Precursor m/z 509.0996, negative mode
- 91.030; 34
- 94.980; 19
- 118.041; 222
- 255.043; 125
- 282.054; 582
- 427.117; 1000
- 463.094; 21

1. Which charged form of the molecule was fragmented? [M+HCOO]-
2. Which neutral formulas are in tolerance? C30H15F3O2 (-2.2 ppm), C21H17F4N4O2P (-2.4 ppm), C22H18Cl2N8 (-3.8 ppm), C22H16F4N2O5 (+4.0 ppm); 208 CHNOPSFCl formulas within 5 ppm
3. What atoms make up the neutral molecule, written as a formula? C22H18Cl2N8
4. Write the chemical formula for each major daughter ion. 427.117 C22H16ClN8-, 118.041 C6H4N3-, 91.030 C5H3N2-
5. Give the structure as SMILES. Cc1cnc(-c2cnc(NCCNc3ccc(C#N)cn3)nc2-c2ccc(Cl)cc2Cl)[nH]1
6. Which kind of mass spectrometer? Orbitrap ID-X
7. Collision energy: NCE 15/20/60 merged
